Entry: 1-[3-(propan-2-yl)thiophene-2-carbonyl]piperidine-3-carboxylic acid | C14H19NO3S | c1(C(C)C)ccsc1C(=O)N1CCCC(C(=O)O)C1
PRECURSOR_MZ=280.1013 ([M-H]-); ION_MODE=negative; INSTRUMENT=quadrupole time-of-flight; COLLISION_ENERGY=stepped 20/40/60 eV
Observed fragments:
(82.996 203) C4H3S-
(125.043 999) C7H9S-
(236.111 582) C13H18NOS-
(280.101 674) C14H18NO3S-
